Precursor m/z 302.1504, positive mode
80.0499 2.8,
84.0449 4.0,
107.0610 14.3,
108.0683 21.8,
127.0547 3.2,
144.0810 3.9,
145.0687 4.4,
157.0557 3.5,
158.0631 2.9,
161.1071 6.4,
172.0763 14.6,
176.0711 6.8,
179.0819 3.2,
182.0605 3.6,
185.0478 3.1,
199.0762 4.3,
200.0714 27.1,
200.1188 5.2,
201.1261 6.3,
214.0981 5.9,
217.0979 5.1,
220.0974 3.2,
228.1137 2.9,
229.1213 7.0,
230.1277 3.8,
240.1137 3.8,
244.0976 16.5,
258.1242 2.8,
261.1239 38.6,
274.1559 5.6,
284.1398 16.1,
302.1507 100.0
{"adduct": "[M+H]+", "candidate_formulas": "C16H19N3O3 (+1.6 ppm), C13H23ClF3NO (+3.6 ppm), C10H20N7O2P (+5.0 ppm), C14H18F3N3O (+9.7 ppm); 31 CHNOPSFCl formulas within 10 ppm", "formula": "C16H19N3O3", "precursor_ion": "C16H20N3O3+", "fragments": "284.1398 C16H18N3O2+; 274.1559 C15H20N3O2+; 230.1277 C13H16N3O+; 214.0981 C12H12N3O+; 200.1188 C12H14N3+; 176.0711 C10H10NO2+; 108.0683 C6H8N2+; 107.0610 C6H7N2+", "rdbe": "9", "groups": "amide; alcohol; benzene ring; pyrimidine", "smiles": "Cc1cc(C(=O)Nc2cc(C)cc(OCCO)c2)nc(C)n1", "name": "N-[3-(2-hydroxyethoxy)-5-methylphenyl]-2,6-dimethylpyrimidine-4-carboxamide", "instrument": "Bruker timsTOF Pro 2", "collision_energy": "stepped 20/40/60 eV", "ccs": "188.1"}
